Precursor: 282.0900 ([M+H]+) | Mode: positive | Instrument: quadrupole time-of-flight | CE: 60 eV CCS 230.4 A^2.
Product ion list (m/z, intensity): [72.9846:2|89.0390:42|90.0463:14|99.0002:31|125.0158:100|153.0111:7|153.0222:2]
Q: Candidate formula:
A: C14H16ClNO3
Q: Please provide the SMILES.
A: COC(=O)CN(C(=O)c1ccc(Cl)c(C)c1)C1CC1
